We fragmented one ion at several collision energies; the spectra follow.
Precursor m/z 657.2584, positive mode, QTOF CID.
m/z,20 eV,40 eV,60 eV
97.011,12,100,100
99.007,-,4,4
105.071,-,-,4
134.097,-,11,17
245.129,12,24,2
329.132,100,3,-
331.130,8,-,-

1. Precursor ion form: [2M+H]+
2. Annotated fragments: 245.129 C14H17N2O2+; 134.097 C9H12N+; 97.011 C5H5S+
3. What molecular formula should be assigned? C18H20N2O2S
4. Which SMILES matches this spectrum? O=C1CCC(C(=O)N(CCc2ccccc2)Cc2cccs2)N1
